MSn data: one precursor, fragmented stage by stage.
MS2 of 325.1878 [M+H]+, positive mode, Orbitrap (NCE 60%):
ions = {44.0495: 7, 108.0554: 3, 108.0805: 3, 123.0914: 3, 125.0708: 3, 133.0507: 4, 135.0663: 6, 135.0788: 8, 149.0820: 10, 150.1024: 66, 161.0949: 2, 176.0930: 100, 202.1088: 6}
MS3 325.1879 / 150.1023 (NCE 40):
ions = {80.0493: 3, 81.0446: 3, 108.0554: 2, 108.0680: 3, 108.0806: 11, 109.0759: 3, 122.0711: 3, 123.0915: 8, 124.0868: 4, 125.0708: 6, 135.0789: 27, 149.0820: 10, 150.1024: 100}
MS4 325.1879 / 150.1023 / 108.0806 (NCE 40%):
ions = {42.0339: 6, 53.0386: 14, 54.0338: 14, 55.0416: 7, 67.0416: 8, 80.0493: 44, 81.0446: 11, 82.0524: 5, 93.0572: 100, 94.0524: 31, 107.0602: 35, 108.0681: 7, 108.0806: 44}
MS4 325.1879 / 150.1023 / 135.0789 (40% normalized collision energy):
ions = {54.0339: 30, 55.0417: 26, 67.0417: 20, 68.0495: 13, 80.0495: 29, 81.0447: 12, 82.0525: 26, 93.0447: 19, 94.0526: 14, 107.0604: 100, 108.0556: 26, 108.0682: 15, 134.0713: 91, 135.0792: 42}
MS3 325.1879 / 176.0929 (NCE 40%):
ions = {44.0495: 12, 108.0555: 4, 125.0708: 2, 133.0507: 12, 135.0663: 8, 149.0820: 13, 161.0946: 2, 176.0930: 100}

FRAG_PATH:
C16H21N8+, minus C8H9N5 gives C8H12N3+, minus CH2N2 gives C7H10N+
C16H21N8+, minus C8H9N5 gives C8H12N3+, minus CH3 gives C7H9N3+
C16H21N8+, minus C8H11N3 gives C8H10N5+
FORMULA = C16H20N8
SMILES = CCc1cnc(N2CCN(c3ncnc4c3ncn4C)CC2)nc1
NAME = 6-[4-(5-ethylpyrimidin-2-yl)piperazin-1-yl]-9-methyl-9H-purine
